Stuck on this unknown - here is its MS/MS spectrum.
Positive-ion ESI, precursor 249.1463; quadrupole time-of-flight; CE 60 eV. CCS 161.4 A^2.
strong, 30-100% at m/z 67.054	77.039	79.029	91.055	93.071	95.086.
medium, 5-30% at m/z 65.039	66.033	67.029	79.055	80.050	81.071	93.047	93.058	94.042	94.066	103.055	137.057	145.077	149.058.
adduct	[M+H]+
neutral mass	248.1386
precursor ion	C11H17N6O+
fragments	93.071 C7H9+; 91.055 C7H7+; 67.054 C5H7+
formula	C11H16N6O
rdbe	7
groups	alcohol, aniline nitrogen
smiles	OC1(CNc2ccc3nnnn3n2)CCCCC1
name	1-[({[1,2,3,4]tetrazolo[1,5-b]pyridazin-6-yl}amino)methyl]cyclohexan-1-ol
